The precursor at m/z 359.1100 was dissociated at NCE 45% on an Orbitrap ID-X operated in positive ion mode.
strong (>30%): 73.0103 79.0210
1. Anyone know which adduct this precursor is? [M+Na]+
2. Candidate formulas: C17H20O7 (-0.4 ppm), C9H22ClFN4O6 (-1.2 ppm), C12H20F4O6 (+3.5 ppm), C18H21FO3S (+3.7 ppm); 36 CHNOPSFCl formulas within 5 ppm
3. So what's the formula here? C17H20O7
